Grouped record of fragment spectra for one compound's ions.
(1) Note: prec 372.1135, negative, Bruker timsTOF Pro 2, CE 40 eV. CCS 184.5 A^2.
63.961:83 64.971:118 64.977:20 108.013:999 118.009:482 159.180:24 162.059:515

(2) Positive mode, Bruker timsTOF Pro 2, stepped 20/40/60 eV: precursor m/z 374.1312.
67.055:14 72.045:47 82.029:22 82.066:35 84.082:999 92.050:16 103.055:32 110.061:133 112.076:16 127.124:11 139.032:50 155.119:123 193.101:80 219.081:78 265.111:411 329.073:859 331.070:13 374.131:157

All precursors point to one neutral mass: 373.1208 from 372.1135 as [M-H]-; 373.1239 from 374.1312 as [M+H]+.
1. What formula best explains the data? C16H24ClN3O3S
2. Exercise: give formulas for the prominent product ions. from the [M-H]- precursor, 162.059 C6H12NO2S-; 108.013 C2H6NO2S-; 64.971 HO2S-; 63.961 O2S-
3. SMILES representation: CN(C)S(=O)(=O)C1CCCN(C(=O)NCCc2cccc(Cl)c2)C1
